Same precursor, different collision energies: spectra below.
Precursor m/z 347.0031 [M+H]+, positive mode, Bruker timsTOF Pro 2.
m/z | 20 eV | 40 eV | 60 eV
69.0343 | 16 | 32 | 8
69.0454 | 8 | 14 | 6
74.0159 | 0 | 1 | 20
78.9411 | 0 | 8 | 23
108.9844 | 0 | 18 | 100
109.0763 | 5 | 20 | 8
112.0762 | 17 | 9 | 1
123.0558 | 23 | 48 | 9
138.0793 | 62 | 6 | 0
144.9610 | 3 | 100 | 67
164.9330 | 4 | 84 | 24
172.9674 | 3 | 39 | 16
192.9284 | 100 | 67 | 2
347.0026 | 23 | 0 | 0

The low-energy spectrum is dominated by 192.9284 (C6H3Cl2OS+), the high-energy spectrum by 108.9844 (C6H2Cl+).
FORMULA: C13H12Cl2N2O3S
SMILES: Cc1noc(C2CC2)c1NS(=O)(=O)c1cccc(Cl)c1Cl
NAME: 2,3-dichloro-N-(5-cyclopropyl-3-methyl-1,2-oxazol-4-yl)benzene-1-sulfonamide
